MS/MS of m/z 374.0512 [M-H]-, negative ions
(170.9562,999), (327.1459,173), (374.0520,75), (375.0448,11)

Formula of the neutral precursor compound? C17H18BrN3O2
Assign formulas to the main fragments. 170.9562 C5H4BrN2-
Which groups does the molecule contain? methoxy; urea; benzene ring; pyridine; aryl bromide
Structural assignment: COc1cccc(C2(NC(=O)Nc3ccncc3Br)CCC2)c1
Instrument: Bruker timsTOF Pro 2
Energy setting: 20 eV
Collision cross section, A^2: 202.1
